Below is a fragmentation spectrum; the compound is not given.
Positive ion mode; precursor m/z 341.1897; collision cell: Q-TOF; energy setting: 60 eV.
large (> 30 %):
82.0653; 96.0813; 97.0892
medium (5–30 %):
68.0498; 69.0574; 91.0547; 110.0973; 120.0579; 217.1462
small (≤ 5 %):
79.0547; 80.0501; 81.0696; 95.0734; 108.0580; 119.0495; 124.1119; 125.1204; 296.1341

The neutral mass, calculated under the [M+H]+ assumption, is 341.1897 - 1.0073 = 340.1824 Da.
39 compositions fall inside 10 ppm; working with C17H28N2O3S (+1.1 ppm; RDBE 5).
Interpreting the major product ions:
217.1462 C14H19NO+, loss of C3H10NO2S
97.0892 C6H11N+, loss of C11H18NO3S
96.0813 C6H10N+, loss of C11H19NO3S
82.0653 C5H8N+, loss of C12H21NO3S
68.0498 C4H6N+, loss of C13H23NO3S
These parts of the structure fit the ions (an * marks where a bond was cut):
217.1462 *CC1CCN(CCOc2cccc(*)c2)CC1
82.0653 *C1CCN(*)CC1
68.0498 *C(*)CN(C)C
All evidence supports C17H28N2O3S with the connectivity CN(C)CC1CCN(CCOc2cccc(S(C)(=O)=O)c2)CC1.
